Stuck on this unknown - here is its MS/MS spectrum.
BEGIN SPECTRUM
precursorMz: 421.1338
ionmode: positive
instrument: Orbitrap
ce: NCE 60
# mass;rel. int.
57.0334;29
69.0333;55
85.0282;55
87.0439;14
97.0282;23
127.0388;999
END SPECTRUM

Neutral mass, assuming [M+H]+: 421.1338 - 1.0073 = 420.1265 Da.
Entry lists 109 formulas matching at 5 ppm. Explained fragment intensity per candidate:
C15H26F2O9S -0.1 ppm, 100%
C17H24O12 -0.6 ppm, 100%
C13H20F4N4O7 -0.7 ppm, 100%
C20H27Cl2FO4 -1.2 ppm, 100%
C23H26Cl2O3 +1.5 ppm, 100%
Parsimony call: C17H24O12 (-0.6 ppm, RDBE 6) beats C23H26Cl2O3, which covers the fragments equally but needs more heteroatom kinds.
Consistent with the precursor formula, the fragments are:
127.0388 C6H7O3+, loss of C11H18O9
85.0282 C4H5O2+, loss of C13H20O10
69.0333 C4H5O+, loss of C13H20O11
Record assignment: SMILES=Cc1occc(=O)c1OC1OC(COC2OCC(O)(CO)C2O)C(O)C(O)C1O; formula=C17H24O12
What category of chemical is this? Organic oxygen compounds > Organooxygen compounds > Carbohydrates and carbohydrate conjugates
